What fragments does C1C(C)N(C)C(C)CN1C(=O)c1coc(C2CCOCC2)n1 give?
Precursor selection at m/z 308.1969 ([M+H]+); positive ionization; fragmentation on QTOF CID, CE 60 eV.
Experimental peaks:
strong (>30%): 77.039 79.055 94.066 100.076 106.066 122.061 124.077 150.056 152.071 180.066
medium (5-30%): 72.082 80.050 81.057 93.058 96.081 104.050 109.053 120.044 134.061 162.057
